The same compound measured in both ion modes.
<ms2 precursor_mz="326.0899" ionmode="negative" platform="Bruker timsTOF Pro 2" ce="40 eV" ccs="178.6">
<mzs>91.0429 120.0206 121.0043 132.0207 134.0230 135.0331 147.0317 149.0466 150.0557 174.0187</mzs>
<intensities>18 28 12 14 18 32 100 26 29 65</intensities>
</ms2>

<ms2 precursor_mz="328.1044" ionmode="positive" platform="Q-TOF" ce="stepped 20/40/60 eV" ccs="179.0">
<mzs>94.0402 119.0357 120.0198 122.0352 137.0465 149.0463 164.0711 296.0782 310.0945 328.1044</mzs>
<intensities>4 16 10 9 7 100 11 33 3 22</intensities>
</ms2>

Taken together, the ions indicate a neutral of 327.0972 from 326.0899 as [M-H]-; 327.0971 from 328.1044 as [M+H]+.
Formula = C15H13N5O4
Fragments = from the [M+H]+ precursor, 296.0782 C14H10N5O3+; 164.0711 C9H10NO2+; 149.0463 C6H5N4O+; 120.0198 C5H2N3O+; 119.0357 C5H3N4+
Smiles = COC(=O)c1cccc(NC(=O)Cn2[nH]cc3c(=O)ncnc2-3)c1
